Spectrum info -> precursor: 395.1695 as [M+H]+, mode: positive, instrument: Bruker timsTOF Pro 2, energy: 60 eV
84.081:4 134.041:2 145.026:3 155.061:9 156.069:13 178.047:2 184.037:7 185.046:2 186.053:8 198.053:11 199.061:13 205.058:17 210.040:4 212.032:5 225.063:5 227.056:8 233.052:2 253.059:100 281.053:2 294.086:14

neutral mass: 394.1617
formula: C19H21F3N4O2
diagnostic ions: 84.081 = tetrahydropyridinium (piperidine type)
smiles: Cc1cc(=O)c(C(=O)N(C)C2CCNCC2)nn1-c1cccc(C(F)(F)F)c1
name: N,6-dimethyl-4-oxo-N-(piperidin-4-yl)-1-[3-(trifluoromethyl)phenyl]-1,4-dihydropyridazine-3-carboxamide
